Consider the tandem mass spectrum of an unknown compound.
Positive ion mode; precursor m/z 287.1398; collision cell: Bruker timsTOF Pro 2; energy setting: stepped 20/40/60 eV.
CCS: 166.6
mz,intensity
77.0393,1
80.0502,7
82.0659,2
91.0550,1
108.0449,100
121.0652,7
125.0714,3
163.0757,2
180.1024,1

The [M+H]+ assignment implies a neutral mass of 287.1398 - 1.0073 = 286.1325 Da.
Filtering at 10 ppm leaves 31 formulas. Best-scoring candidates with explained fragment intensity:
C9H18N8OS +0.3 ppm, 100%
C13H19FN2O4 -1.3 ppm, 100%
C16H18N2O3 +2.7 ppm, 100%
Fragment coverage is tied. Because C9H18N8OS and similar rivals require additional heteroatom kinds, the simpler C16H18N2O3 is chosen (+2.7 ppm; RDBE 9).
Key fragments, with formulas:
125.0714 C6H9N2O+, loss of C10H10O2
121.0652 C8H9O+, loss of C8H10N2O2
108.0449 C6H6NO+, loss of C10H13NO2
80.0502 C5H6N+, loss of C11H13NO3
Substructure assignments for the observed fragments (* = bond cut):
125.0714 *NC(=O)c1c[nH]cc1C
108.0449 *C(=O)c1c[nH]cc1C
80.0502 *c1c[nH]cc1C
Answer: C16H18N2O3, COC(=O)CC(NC(=O)c1c[nH]cc1C)c1ccccc1
